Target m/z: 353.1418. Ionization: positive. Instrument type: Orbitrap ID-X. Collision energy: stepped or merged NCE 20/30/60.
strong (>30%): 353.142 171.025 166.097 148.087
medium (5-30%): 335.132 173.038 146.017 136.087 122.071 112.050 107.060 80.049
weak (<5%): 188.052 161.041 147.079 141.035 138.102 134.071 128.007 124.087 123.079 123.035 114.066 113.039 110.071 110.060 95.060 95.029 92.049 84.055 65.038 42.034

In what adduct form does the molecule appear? [M+H]+. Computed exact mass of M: 352.1347. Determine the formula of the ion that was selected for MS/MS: C16H19F2N4O3+. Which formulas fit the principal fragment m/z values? 335.132 C16H17F2N4O2+, 171.025 C8H5F2O2+, 166.097 C8H12N3O+, 148.087 C8H10N3+, 122.071 C6H8N3+. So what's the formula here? C16H18F2N4O3. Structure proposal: COc1ccc(F)c(C(=O)NCC2CCC(c3n[nH]c(C)n3)O2)c1F.
